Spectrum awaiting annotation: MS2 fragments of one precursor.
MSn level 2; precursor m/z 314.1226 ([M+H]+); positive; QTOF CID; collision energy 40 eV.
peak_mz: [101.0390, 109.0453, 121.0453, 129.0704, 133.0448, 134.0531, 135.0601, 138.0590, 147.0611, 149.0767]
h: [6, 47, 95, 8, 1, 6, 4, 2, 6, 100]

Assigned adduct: [M+H]+. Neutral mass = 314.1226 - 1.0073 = 313.1153 Da.
Taking C15H20FNO3S from the 38 candidates at 10 ppm (+1.7 ppm error, RDBE 6).
Explained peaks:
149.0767 C10H10F+, loss of C5H11NO3S
147.0611 C10H8F+, loss of C5H13NO3S
135.0601 C9H8F+, loss of C6H13NO3S
134.0531 C9H7F+, loss of C6H14NO3S
129.0704 C10H9+, loss of C5H12FNO3S
121.0453 C8H6F+, loss of C7H15NO3S
109.0453 C7H6F+, loss of C8H15NO3S; fluorobenzyl
101.0390 C8H5+, loss of C7H16FNO3S
Observed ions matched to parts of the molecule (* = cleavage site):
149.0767 *C1(c2ccc(F)cc2)CCC1
147.0611 *C1(c2ccc(F)cc2)CCC1
129.0704 *c1ccc(C2(*)CCC2)cc1
On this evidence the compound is 1-(4-fluorophenyl)-N-(3-methanesulfonylpropyl)cyclobutane-1-carboxamide (C15H20FNO3S), SMILES c1(F)ccc(C2(C(=O)NCCCS(C)(=O)=O)CCC2)cc1.
